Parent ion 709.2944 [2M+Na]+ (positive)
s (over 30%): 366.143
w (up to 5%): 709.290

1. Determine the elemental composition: C18H21N3O4
2. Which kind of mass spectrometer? Bruker timsTOF Pro 2
3. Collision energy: 20 eV
4. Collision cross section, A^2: 259.0
